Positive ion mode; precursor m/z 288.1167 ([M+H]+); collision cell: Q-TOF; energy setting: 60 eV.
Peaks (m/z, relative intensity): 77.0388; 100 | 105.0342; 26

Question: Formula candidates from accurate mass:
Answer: C15H17N3OS (+0.7 ppm), C20H14FN (-5.6 ppm), C14H22ClNOS (-5.7 ppm), C11H23ClFNO2S (-9.7 ppm); 30 CHNOPSFCl formulas within 10 ppm
Question: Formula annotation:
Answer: C15H17N3OS
Question: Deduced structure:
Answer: c1cccc(C(=O)N2CCN(c3ncc(C)s3)CC2)c1
Question: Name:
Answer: 1-benzoyl-4-(5-methyl-1,3-thiazol-2-yl)piperazine
